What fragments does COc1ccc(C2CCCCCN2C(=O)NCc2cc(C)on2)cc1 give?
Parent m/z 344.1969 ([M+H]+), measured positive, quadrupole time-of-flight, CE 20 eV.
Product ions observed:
+++, >30%: m/z 113.072, 232.134
++, 5-30%: m/z 98.097, 121.066, 206.155, 236.140
+, <5%: m/z 135.045, 204.139
